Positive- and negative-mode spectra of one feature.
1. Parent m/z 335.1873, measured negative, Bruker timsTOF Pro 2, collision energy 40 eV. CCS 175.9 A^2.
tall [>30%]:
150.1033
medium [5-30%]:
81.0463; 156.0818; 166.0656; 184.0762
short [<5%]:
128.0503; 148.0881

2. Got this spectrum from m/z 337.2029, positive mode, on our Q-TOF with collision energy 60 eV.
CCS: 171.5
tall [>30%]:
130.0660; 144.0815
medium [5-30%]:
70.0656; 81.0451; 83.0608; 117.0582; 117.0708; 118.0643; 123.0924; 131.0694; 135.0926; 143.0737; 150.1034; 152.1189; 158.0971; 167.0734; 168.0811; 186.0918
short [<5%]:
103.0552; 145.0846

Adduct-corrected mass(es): 336.1946 from 335.1873 as [M-H]-; 336.1956 from 337.2029 as [M+H]+.
FORMULA	C20H24N4O
FRAGMENTS	from the [M-H]- precursor, 184.0762 C12H10NO-; 166.0656 C12H8N-; 156.0818 C11H10N-; 150.1033 C8H12N3-; 81.0463 C4H5N2-
SMILES	O=C(CCCc1c[nH]c2ccccc12)N1CCCC(c2ccn[nH]2)C1
